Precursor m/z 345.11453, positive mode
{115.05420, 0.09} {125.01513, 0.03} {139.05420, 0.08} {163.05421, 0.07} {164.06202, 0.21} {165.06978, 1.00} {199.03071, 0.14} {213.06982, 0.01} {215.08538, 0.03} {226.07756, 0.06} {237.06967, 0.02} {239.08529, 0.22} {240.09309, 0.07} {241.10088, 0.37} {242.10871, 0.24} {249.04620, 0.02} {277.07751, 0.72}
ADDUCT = [M+H]+
NEUTRAL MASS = 344.1080
FORMULA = C22H17ClN2
FRAGMENTS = 277.07751 C19H14Cl+, 241.10088 C19H13+, 165.06978 C13H9+
CLASS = Benzenoids / Triphenyl compounds
SMILES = c1ccccc1C(c1ccccc1)(c1ccccc1Cl)n1ccnc1
NAME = clotrimazole
INSTRUMENT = Orbitrap ID-X, MSn scans merged into one pseudo-MS2
COLLISION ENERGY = NCE 20/30/40/60 merged
